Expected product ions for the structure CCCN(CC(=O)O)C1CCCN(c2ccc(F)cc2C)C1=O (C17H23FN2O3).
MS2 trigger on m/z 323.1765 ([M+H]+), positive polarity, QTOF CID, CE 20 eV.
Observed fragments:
170.118=14 <C9H16NO2+>; 178.103=40 <C11H13FN+>; 180.118=3 <C11H15FN+>; 235.124=3 <C13H16FN2O+>; 249.177=8 <C15H22FN2+>; 277.171=100 <C16H22FN2O+>
295.181=5 <C16H24FN2O2+>; 323.177=89 <C17H24FN2O3+>
